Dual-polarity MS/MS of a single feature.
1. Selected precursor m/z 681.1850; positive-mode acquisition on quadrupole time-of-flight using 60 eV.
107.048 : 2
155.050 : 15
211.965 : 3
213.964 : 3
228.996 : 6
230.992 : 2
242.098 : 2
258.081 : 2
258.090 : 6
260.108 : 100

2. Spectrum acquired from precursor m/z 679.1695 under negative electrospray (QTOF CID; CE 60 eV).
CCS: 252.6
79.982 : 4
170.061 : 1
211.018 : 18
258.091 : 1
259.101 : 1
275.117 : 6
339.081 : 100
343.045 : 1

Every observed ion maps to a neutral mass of 340.0889 from 681.1850 as [2M+H]+, 340.0884 from 679.1695 as [2M-H]-.
FORMULA	C18H16N2O3S
FRAGMENTS	from the [2M-H]- precursor, 339.081 C18H15N2O3S-, 211.018 C8H7N2O3S-, 79.982 H2NO2S-
NAME	N-(4-methyl-3-sulfamoylphenyl)naphthalene-2-carboxamide
SMILES	Cc1ccc(NC(=O)c2ccc3ccccc3c2)cc1S(N)(=O)=O
